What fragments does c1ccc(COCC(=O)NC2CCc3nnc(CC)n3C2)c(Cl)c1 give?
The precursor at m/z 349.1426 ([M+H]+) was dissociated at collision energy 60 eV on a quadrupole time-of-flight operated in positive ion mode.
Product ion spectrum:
strong (>30%): 125.0162
medium (5-30%): 89.0391 99.0003 150.1030
CCS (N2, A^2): 179.5
